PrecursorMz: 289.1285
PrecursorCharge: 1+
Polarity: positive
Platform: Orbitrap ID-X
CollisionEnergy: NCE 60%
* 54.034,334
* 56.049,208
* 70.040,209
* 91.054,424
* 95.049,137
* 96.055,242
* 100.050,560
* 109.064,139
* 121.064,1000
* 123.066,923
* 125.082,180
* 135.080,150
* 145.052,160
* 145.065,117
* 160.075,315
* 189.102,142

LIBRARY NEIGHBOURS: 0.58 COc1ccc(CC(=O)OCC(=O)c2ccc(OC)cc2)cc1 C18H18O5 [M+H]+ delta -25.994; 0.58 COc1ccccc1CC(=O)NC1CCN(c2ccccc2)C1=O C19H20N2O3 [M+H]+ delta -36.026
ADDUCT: [M+H]+
FORMULA: C14H16N4O3
FRAGMENTS: 160.075 C10H10NO+; 123.066 C5H7N4+; 121.064 C8H9O+; 96.055 C4H6N3+; 91.054 C7H7+; 70.040 C2H4N3+; 56.049 C3H6N+; 54.034 C3H4N+
RDBE: 9
SMILES: COc1cccc(C(O)C(=O)N2CCn3cnnc3C2)c1
